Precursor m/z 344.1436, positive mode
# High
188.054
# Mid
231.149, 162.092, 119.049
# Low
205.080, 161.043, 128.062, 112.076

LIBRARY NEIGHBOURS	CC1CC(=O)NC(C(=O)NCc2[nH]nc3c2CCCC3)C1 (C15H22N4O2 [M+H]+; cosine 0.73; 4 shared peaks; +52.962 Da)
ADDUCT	[M+H]+
FORMULA	C18H21N3O2S
FRAGMENTS	188.054 C11H10NS+; 162.092 C10H12NO+; 119.049 C8H7O+
SMILES	Cc1ncsc1-c1ccc(CNC(=O)C2(C)CCC(=O)NC2)cc1
INSTRUMENT	Bruker timsTOF Pro 2
COLLISION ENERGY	40 eV
CCS	178.2
